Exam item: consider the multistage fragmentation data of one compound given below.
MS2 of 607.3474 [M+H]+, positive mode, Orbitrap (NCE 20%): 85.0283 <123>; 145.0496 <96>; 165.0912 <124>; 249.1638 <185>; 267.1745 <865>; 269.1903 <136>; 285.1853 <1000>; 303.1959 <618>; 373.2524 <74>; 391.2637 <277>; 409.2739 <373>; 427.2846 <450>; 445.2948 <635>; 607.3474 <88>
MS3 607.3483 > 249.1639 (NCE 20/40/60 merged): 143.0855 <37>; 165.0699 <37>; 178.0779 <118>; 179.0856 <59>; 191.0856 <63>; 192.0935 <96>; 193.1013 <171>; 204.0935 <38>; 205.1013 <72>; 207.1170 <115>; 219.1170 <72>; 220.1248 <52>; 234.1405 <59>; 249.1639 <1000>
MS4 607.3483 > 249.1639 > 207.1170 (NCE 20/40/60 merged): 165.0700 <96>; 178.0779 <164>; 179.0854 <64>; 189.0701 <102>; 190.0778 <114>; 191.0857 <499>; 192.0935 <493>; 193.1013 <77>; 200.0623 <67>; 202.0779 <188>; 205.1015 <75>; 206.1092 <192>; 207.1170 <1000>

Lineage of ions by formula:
C33H51O10+ -(C14H30O10)-> C19H21+ -(C3H6)-> C16H15+
- What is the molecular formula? C33H50O10
- Chemical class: Lipids and lipid-like molecules > Steroids and steroid derivatives > Steroidal glycosides
- Biosynthetic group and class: Terpenoids / Steroids
- What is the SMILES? C=C(CCC1=C(C)C2C(CC3C4CC=C5CC(O)CC(O)C5(C)C4C(O)CC32C)O1)COC1OC(CO)C(O)C(O)C1O
- Record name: (1beta,3beta,9xi,11alpha,14xi)-1,3,11-Trihydroxyfurosta-5,20(22),25-trien-27-yl beta-D-glucopyranoside
- In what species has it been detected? Helleborus orientalis
